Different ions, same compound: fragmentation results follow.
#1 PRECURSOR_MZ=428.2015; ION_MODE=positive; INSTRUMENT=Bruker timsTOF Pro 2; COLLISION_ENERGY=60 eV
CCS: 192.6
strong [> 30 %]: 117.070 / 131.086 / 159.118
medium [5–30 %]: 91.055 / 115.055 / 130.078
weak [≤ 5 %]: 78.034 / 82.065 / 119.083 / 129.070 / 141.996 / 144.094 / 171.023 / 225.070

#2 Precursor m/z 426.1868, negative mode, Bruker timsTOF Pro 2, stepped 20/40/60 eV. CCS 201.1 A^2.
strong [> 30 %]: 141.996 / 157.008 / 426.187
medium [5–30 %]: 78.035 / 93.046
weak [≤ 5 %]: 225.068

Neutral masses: 427.1942 from 428.2015 as [M+H]+, 427.1941 from 426.1868 as [M-H]-.
Predicted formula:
C23H29N3O3S
Fragmentation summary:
from the [M+H]+ precursor, 159.118 C12H15+, 131.086 C10H11+, 117.070 C9H9+, 115.055 C9H7+, 91.055 C7H7+
Output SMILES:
CC(NC(=O)C1CCN(S(=O)(=O)c2cccnc2)CC1)c1ccc2c(c1)CCCC2
